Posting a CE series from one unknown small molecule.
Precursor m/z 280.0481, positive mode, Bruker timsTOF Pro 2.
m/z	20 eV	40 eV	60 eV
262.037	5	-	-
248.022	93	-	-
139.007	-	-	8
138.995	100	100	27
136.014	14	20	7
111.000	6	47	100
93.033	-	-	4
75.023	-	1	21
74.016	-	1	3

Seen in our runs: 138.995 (C7H4ClO+) tops the low-energy scan, 111.000 (C6H4Cl+) tops the high-energy scan.
ADDUCT	[M+H]+
FORMULA	C12H10ClN3O3
SMILES	COC(=O)c1n[nH]cc1NC(=O)c1ccccc1Cl
